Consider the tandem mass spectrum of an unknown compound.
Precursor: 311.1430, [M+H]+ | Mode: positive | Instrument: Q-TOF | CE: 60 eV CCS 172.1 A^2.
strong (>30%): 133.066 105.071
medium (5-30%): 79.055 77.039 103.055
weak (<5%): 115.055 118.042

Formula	C15H22N2O3S
Rdbe	6
Groups	tertiary amine, sulfonamide, benzene ring, pyrrolidine
Smiles	CCNS(=O)(=O)C1CCN(Cc2ccc3c(c2)CCO3)C1
